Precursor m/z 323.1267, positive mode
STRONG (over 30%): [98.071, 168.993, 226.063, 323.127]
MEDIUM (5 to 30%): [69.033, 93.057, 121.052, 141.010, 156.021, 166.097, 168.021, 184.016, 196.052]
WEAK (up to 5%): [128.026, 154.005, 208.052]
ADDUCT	[M+H]+
NEUTRAL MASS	322.1197
FORMULA	C15H19ClN4O2
FRAGMENTS	226.063 C11H13ClNO2+; 184.016 C8H7ClNO2+; 168.993 C7H4ClNO2+; 168.021 C8H7ClNO+; 166.097 C8H12N3O+; 156.021 C7H7ClNO+; 98.071 C4H8N3+; 69.033 C4H5O+
SMILES	COc1ccc(Cl)cc1NC(=O)C(C)Cn1nc(C)nc1C
INSTRUMENT	Orbitrap ID-X
COLLISION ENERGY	stepped or merged NCE 20/30/45/60
